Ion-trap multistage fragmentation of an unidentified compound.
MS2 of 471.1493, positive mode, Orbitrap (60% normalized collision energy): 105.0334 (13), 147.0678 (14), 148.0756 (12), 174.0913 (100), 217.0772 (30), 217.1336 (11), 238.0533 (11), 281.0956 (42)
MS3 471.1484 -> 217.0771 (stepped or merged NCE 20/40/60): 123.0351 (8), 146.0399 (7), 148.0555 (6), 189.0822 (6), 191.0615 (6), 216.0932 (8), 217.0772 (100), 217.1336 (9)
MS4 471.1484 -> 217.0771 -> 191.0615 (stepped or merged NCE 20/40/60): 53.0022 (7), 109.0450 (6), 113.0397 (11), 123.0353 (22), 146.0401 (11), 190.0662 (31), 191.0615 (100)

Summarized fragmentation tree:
C23H24FN4O4S+ -(C11H14N2O3S)-> C12H10FN2O+ -(C2H2)-> C10H8FN2O+
Q: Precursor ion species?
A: [M+H]+
Q: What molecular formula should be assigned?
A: C23H23FN4O4S
Q: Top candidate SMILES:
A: O=C(NCCn1nc(-c2ccc(F)cc2)ccc1=O)c1ccc(S(=O)(=O)N2CCCC2)cc1
